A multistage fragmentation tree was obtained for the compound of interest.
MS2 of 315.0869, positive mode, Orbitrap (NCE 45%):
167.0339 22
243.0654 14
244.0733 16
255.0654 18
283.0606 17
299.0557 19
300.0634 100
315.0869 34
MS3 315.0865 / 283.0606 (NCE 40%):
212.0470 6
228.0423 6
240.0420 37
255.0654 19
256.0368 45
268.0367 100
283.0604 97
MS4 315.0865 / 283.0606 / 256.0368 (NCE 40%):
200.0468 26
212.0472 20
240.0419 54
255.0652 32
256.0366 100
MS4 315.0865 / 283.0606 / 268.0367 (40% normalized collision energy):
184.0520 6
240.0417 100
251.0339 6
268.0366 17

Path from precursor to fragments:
C17H15O6+, minus CH4O gives C16H11O5+, minus C2H3 gives C14H8O5+
C17H15O6+, minus CH4O gives C16H11O5+, minus CH3 gives C15H8O5+
ADDUCT: [M+H]+
FORMULA: C17H14O6
CLASS: Phenylpropanoids and polyketides > Isoflavonoids > O-methylated isoflavonoids
NP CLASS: Shikimates and Phenylpropanoids; Isoflavonoids
SMILES: COc1ccc(-c2coc3cc(O)c(OC)cc3c2=O)cc1O
NAME: Odoratin
REPORTED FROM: Dipteryx odorata, Astragalus mongholicus, Astragalus membranaceus, Dalbergia parviflora and 2 more
